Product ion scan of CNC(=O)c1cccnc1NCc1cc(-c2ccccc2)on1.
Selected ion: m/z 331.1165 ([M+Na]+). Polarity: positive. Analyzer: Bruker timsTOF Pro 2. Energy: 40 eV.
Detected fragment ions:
78.033 0.05
106.029 0.23
110.061 0.05
121.040 0.38
133.040 1.00
146.069 0.10
164.081 0.18
172.028 0.33
Collision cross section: 183.4
